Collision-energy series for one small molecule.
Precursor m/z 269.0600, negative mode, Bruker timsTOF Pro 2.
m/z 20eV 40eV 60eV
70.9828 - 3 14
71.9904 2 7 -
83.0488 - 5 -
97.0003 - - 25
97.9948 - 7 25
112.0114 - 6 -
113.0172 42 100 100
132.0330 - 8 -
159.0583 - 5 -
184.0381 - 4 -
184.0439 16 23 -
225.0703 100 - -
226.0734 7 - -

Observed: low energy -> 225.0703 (C10H13N2O2S-) base peak; high energy -> 113.0172 (C4H5N2S-) base peak.
Question: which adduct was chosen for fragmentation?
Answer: [M-H]-
Question: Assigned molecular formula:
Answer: C11H14N2O4S
Question: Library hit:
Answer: 2-{[(oxan-2-yl)formamido]methyl}-1,3-thiazole-4-carboxylic acid
Question: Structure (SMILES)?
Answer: O=C(O)c1csc(CNC(=O)C2CCCCO2)n1
